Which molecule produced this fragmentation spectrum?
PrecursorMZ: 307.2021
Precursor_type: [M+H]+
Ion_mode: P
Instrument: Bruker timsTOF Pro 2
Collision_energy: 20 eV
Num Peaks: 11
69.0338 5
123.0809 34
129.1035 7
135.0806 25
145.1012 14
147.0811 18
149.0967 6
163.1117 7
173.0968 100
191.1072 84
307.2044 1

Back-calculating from [M+H]+, 307.2021 - 1.0073 yields a neutral mass of 306.1948 Da.
With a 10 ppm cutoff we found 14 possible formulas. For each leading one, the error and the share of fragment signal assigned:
C17H26N2O3 +1.6 ppm, 91%
C11H27N6O2P +4.9 ppm, 77%
C10H23FN8O2 +6.6 ppm, 81%
We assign C17H26N2O3, which fits the MS/MS peaks best (+1.6 ppm; RDBE = 6).
Explained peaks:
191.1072 C12H15O2+, loss of C5H12N2O
173.0968 C12H13O+, loss of C5H14N2O2
163.1117 C11H15O+, loss of C6H12N2O2
147.0811 C10H11O+, loss of C7H16N2O2
145.1012 C11H13+, loss of C6H14N2O3
135.0806 C9H11O+, loss of C8H16N2O2
123.0809 C8H11O+, loss of C9H16N2O2
Annotated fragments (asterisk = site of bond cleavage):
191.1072 *Cc1ccc(C)cc1OC1CCOC1
123.0809 *Cc1ccc(C)cc1O*
Final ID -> CCC(C)NC(=O)NCc1ccc(C)cc1OC1CCOC1 | C17H26N2O3
